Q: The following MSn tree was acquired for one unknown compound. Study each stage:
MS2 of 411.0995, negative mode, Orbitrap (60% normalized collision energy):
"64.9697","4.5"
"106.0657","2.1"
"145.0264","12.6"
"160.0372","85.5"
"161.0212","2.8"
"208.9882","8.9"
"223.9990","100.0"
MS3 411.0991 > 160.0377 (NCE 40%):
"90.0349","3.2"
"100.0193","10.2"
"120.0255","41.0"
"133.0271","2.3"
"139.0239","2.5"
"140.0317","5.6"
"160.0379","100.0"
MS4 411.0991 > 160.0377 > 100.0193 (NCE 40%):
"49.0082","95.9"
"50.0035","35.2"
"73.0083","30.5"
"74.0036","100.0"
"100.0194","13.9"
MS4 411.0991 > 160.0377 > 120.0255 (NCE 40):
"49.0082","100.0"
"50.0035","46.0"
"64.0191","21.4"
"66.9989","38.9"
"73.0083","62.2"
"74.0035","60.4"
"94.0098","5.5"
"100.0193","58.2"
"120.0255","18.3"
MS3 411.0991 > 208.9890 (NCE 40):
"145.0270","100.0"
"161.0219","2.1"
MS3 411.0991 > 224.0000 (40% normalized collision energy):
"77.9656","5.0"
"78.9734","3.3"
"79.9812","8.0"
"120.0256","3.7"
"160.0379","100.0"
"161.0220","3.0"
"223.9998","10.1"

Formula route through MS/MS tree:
C19H18F3N2O3S- -(C12H14N2O)-> C7H4F3O2S-
C19H18F3N2O3S- -(C12H13NO)-> C7H5F3NO2S-
ADDUCT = [M-H]-
FORMULA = C19H19F3N2O3S
SMILES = Cc1ccc(N2CC(CNS(=O)(=O)c3cccc(C(F)(F)F)c3)CC2=O)cc1
